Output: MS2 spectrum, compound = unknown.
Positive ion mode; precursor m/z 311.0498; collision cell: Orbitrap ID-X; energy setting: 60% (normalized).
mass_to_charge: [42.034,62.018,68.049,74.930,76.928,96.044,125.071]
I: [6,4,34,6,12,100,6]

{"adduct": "[M+H]+", "neutral_mass": "310.0429", "precursor_ion": "C12H16BrN4O+", "fragments": "125.071 C6H9N2O+; 96.044 C5H6NO+; 68.049 C4H6N+; 42.034 C2H4N+", "formula": "C12H15BrN4O", "rdbe": "7", "groups": "tertiary amine; pyrazole; aryl bromide", "name": "5-({3-[(4-bromo-1H-pyrazol-1-yl)methyl]azetidin-1-yl}methyl)-3-methyl-1,2-oxazole", "smiles": "c1(CN2CC(Cn3cc(Br)cn3)C2)cc(C)no1"}
